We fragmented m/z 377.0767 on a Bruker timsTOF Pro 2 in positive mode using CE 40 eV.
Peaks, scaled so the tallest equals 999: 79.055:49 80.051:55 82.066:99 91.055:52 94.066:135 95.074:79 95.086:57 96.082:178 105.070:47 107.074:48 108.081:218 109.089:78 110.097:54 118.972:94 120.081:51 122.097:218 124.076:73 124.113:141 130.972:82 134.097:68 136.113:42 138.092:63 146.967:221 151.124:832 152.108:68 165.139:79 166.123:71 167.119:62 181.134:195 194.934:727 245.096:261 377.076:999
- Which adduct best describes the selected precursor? [M+H]+
- What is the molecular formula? C15H21ClN2O3S2
- Structure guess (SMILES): Cc1cc(S(=O)(=O)N2CC3(CCNCC3)C3COCC32)sc1Cl
